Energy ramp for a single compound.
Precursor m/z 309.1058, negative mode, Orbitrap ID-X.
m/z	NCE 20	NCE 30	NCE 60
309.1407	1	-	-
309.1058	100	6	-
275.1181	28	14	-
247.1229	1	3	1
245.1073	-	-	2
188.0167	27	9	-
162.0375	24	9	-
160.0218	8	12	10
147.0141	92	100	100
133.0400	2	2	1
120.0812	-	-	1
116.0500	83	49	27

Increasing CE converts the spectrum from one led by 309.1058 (C18H17N2OS-) to one led by 147.0141 (C8H5NS-).
The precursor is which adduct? [M-H]-
What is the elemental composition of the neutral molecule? C18H18N2OS
Predicted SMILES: Cc1cc(C)cc(NC(=O)CSc2c[nH]c3ccccc23)c1
